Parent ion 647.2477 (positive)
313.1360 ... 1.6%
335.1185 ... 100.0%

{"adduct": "[2M+Na]+", "formula": "C15H18F2N2O3", "rdbe": "7", "instrument": "Bruker timsTOF Pro 2", "collision_energy": "20 eV", "ccs": "233.3"}
